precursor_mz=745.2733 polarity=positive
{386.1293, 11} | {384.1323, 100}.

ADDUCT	[2M+Na]+
NEUTRAL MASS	361.1418
FORMULA	C16H20ClN7O
INSTRUMENT	Bruker timsTOF Pro 2
COLLISION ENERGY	40 eV
CCS	251.0
